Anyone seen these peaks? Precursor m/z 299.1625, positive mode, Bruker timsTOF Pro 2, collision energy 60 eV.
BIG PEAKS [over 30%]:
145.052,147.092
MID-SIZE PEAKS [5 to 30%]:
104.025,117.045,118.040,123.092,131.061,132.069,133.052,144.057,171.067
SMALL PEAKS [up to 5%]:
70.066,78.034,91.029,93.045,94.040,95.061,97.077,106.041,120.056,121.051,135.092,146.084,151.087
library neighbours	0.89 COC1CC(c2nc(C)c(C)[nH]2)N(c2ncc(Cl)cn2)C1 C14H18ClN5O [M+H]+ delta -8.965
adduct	[M+H]+
candidate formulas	C12H27FN2OS2 (+1.1 ppm), C15H18N6O (+3.4 ppm), C11H23FN2O6 (+4.1 ppm), C13H28FO2PS (+6.9 ppm), C10H18F4N6 (+7.8 ppm); 29 CHNOPSFCl formulas within 10 ppm
formula	C15H18N6O
fragments	147.092 C9H11N2+, 145.052 C7H5N4+, 104.025 C5H2N3+
smiles	COC1CC(c2nc(C)c(C)[nH]2)N(c2nccc(C#N)n2)C1
